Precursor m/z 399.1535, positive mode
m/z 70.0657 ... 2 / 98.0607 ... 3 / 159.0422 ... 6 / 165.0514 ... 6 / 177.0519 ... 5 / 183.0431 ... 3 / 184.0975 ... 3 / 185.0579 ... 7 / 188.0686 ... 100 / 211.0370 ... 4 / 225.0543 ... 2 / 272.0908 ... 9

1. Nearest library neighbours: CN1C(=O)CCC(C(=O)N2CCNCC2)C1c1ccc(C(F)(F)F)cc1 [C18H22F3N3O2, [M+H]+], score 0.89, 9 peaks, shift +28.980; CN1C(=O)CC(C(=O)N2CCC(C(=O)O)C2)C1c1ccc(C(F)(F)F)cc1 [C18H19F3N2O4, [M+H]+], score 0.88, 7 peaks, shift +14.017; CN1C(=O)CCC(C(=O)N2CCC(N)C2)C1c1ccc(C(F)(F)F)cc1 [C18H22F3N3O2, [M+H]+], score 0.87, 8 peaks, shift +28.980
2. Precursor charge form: [M+H]+
3. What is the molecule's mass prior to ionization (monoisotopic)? 398.1453
4. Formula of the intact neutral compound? C19H21F3N2O4
5. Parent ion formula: C19H22F3N2O4+
6. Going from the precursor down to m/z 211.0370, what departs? C8H16N2O3
7. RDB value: 9
8. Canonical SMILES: CN1C(=O)CCC(C(=O)N2CCC(C(=O)O)C2)C1c1ccc(C(F)(F)F)cc1
9. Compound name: 1-{1-methyl-6-oxo-2-[4-(trifluoromethyl)phenyl]piperidine-3-carbonyl}pyrrolidine-3-carboxylic acid
10. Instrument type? Bruker timsTOF Pro 2
11. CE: 60 eV
12. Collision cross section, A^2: 191.8
